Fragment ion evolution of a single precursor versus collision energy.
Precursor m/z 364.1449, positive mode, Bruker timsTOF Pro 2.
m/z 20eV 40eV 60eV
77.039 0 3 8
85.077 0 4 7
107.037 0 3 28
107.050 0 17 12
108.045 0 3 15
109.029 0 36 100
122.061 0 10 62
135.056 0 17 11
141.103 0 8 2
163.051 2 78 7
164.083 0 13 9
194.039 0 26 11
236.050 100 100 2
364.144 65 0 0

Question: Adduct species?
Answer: [M+H]+
Question: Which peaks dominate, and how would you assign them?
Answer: 236.050 C10H10N3O2S+; 194.039 C8H8N3OS+; 164.083 C8H10N3O+; 135.056 C7H7N2O+; 108.045 C6H6NO+
Question: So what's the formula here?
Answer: C16H21N5O3S
Question: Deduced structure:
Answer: CC(=O)N1CCN(C(=O)CSc2nnc(-c3ccoc3C)n2C)CC1
